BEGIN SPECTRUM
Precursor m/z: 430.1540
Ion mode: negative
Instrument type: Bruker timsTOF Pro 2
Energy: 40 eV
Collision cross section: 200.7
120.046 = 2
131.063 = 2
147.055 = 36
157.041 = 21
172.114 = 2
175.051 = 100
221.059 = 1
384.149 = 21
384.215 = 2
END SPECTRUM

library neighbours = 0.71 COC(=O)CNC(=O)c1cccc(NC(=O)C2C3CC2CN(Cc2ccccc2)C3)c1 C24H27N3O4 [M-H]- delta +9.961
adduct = [M+HCOO]-
candidate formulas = C21H24ClN3O2 (+0.2 ppm), C16H27ClF3N3S (-2.2 ppm), C14H23N7O4S (+6.7 ppm), C16H21F6N3O (-8.0 ppm), C11H21F2N7O6 (+9.5 ppm); 83 CHNOPSFCl formulas within 10 ppm
formula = C21H24ClN3O2
smiles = C1CC(C)(c2ccc(Cl)cc2)CCN1C(=O)NCc1cccc(C(N)=O)c1
